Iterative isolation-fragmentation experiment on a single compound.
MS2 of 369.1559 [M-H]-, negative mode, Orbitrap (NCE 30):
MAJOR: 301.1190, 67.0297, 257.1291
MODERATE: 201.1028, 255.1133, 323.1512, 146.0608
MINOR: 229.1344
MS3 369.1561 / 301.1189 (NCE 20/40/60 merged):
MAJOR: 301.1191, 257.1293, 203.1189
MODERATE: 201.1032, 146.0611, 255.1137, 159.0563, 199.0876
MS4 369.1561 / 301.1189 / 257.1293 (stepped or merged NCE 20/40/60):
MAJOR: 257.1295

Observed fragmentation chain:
C19H21N4O4-, minus C3H4N2 gives C16H17N2O4-, minus CO2 gives C15H17N2O2-
Determine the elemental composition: C19H22N4O4. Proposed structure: O=C(CCn1ccnc1)Nc1cccc(C(=O)N2CCCCC2C(=O)O)c1.
